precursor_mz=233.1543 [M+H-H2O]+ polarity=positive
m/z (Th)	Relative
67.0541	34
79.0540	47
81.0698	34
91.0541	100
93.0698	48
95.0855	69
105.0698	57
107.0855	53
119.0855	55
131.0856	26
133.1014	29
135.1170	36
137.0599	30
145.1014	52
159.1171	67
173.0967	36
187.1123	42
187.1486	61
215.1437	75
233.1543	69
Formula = C15H22O3
Fragments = 215.1437 C15H19O+, 187.1486 C14H19+, 159.1171 C12H15+, 119.0855 C9H11+, 107.0855 C8H11+, 105.0698 C8H9+, 95.0855 C7H11+, 91.0541 C7H7+
Smiles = C=CC(C)(O)CCC=C(C)C1CC=C(C)C(=O)O1
Instrument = Orbitrap ID-X
Collision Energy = merged NCE 20/30/60
